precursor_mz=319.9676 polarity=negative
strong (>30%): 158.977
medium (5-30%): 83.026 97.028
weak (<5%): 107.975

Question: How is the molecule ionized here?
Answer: [M-H]-
Question: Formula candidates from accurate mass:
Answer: C10H9Cl2N3O3S (+2.2 ppm), C11H6F3NO3S2 (+2.4 ppm), C8H14Cl2NO4PS (-2.9 ppm); 70 CHNOPSFCl formulas within 10 ppm
Question: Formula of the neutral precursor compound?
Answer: C10H9Cl2N3O3S
Question: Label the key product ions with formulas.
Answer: 158.977 C7H5Cl2-, 83.026 C3H3N2O-
Question: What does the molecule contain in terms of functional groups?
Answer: sulfonamide, benzene ring, aryl chloride
Question: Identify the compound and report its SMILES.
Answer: Cc1nc(NS(=O)(=O)Cc2ccc(Cl)cc2Cl)no1
Question: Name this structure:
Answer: 1-(2,4-dichlorophenyl)-N-(5-methyl-1,2,4-oxadiazol-3-yl)methanesulfonamide
Question: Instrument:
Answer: Bruker timsTOF Pro 2
Question: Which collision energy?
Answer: 60 eV
Question: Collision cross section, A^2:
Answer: 166.5
